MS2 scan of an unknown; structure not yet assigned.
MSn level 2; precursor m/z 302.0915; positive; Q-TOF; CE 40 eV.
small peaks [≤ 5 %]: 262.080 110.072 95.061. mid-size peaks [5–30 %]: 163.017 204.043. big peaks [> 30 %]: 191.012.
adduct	[M+H]+
formula	C13H11F4N3O
smiles	CN(C(=O)c1cc(C(F)(F)F)ccc1F)c1cnn(C)c1
